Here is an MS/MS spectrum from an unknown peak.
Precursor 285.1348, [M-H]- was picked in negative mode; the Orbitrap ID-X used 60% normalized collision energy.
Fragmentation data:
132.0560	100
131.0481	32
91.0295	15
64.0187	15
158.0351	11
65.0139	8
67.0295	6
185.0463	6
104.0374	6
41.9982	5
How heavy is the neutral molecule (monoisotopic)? 286.1430. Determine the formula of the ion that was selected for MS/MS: C15H17N4O2-. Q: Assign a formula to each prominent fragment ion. 185.0463 C9H5N4O-, 158.0351 C8H4N3O-, 132.0560 C7H6N3-, 131.0481 C7H5N3-, 64.0187 C4H2N-. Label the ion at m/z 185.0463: C9H5N4O-. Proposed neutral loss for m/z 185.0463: C6H12O. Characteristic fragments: 41.9982 = cyanate. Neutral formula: C15H18N4O2. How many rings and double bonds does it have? 9. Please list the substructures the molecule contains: amide; aniline nitrogen; pyridine; pyrazole. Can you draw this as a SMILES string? CC1(C)OCC2CC21NC(=O)c1cnn2ccc(N)cc12.
